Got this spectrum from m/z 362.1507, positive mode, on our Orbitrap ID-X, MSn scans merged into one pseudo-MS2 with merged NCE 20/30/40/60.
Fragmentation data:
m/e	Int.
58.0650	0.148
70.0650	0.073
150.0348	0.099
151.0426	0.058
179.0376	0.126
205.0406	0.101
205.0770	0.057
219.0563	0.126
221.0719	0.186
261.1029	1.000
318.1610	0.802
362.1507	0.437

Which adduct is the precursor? [M+H]+
Neutral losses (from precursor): CO2 (carbon dioxide) to 318.1610
Top-ranked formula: C18H20FN3O4
What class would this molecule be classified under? Quinoline carboxylic acids
SMILES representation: CC1COc2c(N3CCN(C)CC3)c(F)cc3c(=O)c(C(=O)O)cn1c23
What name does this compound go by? Levofloxacin
What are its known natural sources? Streptomyces hygroscopicus
